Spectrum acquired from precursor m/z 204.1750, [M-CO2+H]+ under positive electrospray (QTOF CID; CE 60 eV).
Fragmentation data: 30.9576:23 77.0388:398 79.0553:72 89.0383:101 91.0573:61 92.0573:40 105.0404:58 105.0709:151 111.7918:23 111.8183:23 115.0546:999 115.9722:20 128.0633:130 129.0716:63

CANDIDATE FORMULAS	C15H21NO2 (+1.3 ppm), C12H22FNO3 (-3.3 ppm), C10H22ClN5 (+4.8 ppm), C8H18FN7O (+7.6 ppm); 5 CHNOPSFCl formulas within 10 ppm
FORMULA	C15H21NO2
SMILES	c1(C2CCCCCN2CC(=O)O)cccc(C)c1
NAME	2-[2-(3-methylphenyl)azepan-1-yl]acetic acid
